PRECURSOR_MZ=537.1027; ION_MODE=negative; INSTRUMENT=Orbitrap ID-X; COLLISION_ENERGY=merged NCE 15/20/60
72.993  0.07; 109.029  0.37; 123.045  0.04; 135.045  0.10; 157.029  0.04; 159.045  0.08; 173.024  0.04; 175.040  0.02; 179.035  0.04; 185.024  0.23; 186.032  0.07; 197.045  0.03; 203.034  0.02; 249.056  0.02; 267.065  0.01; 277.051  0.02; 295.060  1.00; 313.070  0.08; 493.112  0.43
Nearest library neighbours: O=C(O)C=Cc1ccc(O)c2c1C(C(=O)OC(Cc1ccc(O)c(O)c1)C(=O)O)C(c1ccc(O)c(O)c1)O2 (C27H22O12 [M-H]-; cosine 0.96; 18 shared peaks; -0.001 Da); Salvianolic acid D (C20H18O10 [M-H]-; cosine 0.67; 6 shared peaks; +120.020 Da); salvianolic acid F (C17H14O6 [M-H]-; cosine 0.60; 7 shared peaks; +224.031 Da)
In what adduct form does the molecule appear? [M-H]-
Possible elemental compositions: C20H31Cl2F3N2O3S2 (-1.0 ppm), C27H22O12 (-2.1 ppm), C30H25Cl2FO4 (-2.6 ppm), C16H25ClF2N4O12 (-4.8 ppm); 358 CHNOPSFCl formulas within 5 ppm
Q: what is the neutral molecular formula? C27H22O12
Which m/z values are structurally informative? 179.035 = caffeate
What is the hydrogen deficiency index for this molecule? 17
Natural-product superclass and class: Shikimates and Phenylpropanoids > Lignans
Which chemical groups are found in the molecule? carboxylic acid, ester, phenol, benzene ring
What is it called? Lithospermic acid
Translate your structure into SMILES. O=C(C=Cc1ccc(O)c2c1C(C(=O)O)C(c1ccc(O)c(O)c1)O2)OC(Cc1ccc(O)c(O)c1)C(=O)O
In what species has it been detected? Salvia miltiorrhiza, Lithospermum erythrorhizon and others
